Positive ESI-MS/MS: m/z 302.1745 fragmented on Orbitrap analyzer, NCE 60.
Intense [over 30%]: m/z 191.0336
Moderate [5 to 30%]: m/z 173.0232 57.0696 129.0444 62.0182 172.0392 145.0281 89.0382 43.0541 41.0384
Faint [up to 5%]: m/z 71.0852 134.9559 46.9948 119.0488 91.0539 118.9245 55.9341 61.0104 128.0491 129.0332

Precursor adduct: [M+H]+. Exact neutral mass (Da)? 301.1678. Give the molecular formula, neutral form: C18H23NO3. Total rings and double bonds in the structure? 8. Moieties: amide, benzene ring. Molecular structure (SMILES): C(NC(=O)c1cc2ccccc2c(=O)o1)C(CC)CCCC.
